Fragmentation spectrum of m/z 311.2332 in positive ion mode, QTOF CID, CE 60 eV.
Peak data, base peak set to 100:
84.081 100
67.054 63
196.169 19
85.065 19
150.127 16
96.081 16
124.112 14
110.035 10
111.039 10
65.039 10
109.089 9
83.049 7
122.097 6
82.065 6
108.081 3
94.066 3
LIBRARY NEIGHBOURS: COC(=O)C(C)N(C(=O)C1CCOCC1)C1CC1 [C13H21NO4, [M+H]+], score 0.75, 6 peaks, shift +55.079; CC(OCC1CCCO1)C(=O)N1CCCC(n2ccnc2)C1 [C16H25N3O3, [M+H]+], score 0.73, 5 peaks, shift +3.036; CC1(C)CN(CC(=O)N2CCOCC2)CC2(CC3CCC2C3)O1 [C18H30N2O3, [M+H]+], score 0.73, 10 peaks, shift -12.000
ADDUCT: [M+H]+
FORMULA: C17H30N2O3
FRAGMENTS: 196.169 C12H22NO+, 150.127 C10H16N+, 85.065 C5H9O+, 84.081 C5H10N+, 67.054 C5H7+
RDBE: 4
SMILES: CCOC1CC(CN2CCCCC2C(=O)N2CCOCC2)C1
